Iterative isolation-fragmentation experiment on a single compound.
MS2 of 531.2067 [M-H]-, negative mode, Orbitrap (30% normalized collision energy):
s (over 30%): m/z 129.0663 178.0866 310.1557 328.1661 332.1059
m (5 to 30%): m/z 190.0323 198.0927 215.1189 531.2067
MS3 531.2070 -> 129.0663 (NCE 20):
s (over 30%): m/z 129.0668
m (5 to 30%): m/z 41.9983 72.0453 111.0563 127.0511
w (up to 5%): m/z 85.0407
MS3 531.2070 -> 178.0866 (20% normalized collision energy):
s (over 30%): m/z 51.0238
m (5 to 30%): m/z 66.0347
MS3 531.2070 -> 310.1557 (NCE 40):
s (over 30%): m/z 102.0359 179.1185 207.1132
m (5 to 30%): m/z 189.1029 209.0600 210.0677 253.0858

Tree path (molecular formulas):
C26H32FN4O5S- -(C21H23FN2O3S)-> C5H9N2O2-
C26H32FN4O5S- -(C16H20FN3O3S)-> C10H12NO2-
C26H32FN4O5S- -(C8H12FNO3S)-> C18H20N3O2-
What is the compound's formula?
C26H33FN4O5S
Inferred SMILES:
Cc1ncsc1-c1ccc(CNC(=O)C2CC(O)CN2C(=O)C(NC(=O)C2(F)CC2)C(C)(C)C)c(O)c1
